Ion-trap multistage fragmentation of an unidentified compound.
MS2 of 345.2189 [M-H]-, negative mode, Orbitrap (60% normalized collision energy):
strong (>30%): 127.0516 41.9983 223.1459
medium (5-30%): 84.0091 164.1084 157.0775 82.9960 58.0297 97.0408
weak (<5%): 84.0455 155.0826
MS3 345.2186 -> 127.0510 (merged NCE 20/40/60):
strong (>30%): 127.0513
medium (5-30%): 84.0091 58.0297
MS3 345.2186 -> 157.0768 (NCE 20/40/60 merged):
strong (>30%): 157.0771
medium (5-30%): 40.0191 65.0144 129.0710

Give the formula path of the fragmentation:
C20H29N2O3- -(C15H22O)-> C5H7N2O2-
C20H29N2O3- -(C10H20O3)-> C10H9N2-
Q: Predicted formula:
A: C20H30N2O3
Q: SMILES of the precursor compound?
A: O=C(NC1COCC1NC(=O)C1CCC=CCC1)C1CCC=CCC1
